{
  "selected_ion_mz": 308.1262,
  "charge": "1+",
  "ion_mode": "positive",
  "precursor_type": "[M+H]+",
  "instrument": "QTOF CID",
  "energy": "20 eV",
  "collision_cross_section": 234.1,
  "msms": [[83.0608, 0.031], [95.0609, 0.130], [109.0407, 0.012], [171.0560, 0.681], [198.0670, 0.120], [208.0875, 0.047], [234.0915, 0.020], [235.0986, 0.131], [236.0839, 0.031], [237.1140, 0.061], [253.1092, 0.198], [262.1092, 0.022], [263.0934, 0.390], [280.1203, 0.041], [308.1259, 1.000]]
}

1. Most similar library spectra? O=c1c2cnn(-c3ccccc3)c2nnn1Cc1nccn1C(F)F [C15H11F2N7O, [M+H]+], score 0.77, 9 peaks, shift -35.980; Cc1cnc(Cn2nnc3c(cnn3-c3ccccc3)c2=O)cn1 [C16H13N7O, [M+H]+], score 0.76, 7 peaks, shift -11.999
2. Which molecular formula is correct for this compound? C15H13N7O
3. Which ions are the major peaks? 95.0609 C5H7N2+; 83.0608 C4H7N2+
4. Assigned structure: Cn1ccnc1Cn1nnc2c(cnn2-c2ccccc2)c1=O
